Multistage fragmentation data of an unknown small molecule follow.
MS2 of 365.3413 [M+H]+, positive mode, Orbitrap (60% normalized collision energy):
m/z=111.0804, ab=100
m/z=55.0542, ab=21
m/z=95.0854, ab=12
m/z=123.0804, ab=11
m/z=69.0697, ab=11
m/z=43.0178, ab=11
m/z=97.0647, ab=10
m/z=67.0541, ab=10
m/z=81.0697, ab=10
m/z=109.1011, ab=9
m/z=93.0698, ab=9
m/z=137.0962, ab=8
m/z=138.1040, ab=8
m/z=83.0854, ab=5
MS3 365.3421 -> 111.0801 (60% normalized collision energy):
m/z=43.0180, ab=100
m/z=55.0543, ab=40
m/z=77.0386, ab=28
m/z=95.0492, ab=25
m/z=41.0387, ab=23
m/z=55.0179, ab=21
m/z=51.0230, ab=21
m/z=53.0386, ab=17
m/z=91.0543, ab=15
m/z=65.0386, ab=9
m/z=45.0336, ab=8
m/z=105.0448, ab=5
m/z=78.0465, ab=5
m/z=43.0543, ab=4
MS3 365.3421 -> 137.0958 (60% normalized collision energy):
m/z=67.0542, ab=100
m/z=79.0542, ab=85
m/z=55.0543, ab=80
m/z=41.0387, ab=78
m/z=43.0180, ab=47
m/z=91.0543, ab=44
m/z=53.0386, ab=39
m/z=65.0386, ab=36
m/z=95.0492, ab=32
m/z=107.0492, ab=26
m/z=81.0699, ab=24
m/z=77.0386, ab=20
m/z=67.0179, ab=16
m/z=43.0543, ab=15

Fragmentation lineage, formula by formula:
C24H45O2+ -(C17H34O)-> C7H11O+
C24H45O2+ -(C15H32O)-> C9H13O+
{"formula": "C24H44O2", "class": "Fatty Acyls / Fatty alcohols", "smiles": "CC1=C(CCCCCCCCCCCCCCCO)C(C)(C)CCC1=O", "name": "tCFA15"}
